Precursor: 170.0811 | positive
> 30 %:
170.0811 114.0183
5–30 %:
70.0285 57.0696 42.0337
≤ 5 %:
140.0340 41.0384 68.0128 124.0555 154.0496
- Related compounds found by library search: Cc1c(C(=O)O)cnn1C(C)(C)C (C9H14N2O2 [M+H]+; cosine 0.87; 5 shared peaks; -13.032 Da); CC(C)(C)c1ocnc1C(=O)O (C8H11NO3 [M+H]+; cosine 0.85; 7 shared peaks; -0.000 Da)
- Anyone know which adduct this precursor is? [M+H]+
- Possible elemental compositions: C8H11NO3 (-0.4 ppm), C6H13F2NS (+0.9 ppm)
- Neutral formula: C8H11NO3
- What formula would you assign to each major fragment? 114.0183 C4H4NO3+; 70.0285 C3H4NO+; 57.0696 C4H9+
- What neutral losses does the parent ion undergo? C4H8 (butene) to 114.0183
- Are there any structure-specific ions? 57.0696 = butyl cation
- Write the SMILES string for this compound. C(C)(C)(C)c1ncc(C(=O)O)o1
- Instrument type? Orbitrap ID-X, MSn scans merged into one pseudo-MS2
- Which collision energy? NCE 20/40/45/60 merged
